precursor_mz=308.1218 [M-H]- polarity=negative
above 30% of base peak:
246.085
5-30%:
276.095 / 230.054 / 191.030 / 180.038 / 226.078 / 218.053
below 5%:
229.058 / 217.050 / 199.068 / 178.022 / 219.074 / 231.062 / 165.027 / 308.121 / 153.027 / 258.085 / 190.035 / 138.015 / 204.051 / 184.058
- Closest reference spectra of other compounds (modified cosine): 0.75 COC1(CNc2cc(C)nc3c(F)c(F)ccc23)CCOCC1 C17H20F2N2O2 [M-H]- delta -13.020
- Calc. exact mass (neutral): 309.1289
- Candidate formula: C15H17F2N3O2
- Detected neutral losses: CH4O (methanol) to 276.095
- SMILES: COC1(CNc2ncnc3cc(F)c(F)cc23)CCOCC1
- Proposed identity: 6,7-difluoro-N-[(4-methoxyoxan-4-yl)methyl]quinazolin-4-amine
- MS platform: Bruker timsTOF Pro 2
- Energy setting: 40 eV
- CCS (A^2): 179.7
